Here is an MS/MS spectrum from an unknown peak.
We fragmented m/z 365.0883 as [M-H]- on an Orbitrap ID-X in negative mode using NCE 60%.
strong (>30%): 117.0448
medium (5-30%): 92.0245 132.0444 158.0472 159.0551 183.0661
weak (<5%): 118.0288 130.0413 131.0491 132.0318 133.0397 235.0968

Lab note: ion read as [M-H]-, so M = 365.0883 + 1.0073 = 366.0956 Da.
71 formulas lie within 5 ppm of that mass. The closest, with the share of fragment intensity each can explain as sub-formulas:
C12H15N8O4P +0.5 ppm, 100%
C11H11FN10O4 +1.9 ppm, 100%
C18H14N4O5 -2.3 ppm, 100%
Coverage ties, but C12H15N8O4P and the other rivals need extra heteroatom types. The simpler C18H14N4O5 is right (-2.3 ppm; RDBE 14).
Annotated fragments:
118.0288 C7H4NO-, loss of C11H9N3O4
92.0245 C4H2N3-, loss of C14H11NO5
Fragmentation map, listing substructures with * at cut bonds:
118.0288 *Nc1cccc(C(*)=O)c1
In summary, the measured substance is O=C(O)c1cccc(Nc2nccc(Nc3ccc(O)c(C(=O)O)c3)n2)c1, of composition C18H14N4O5.
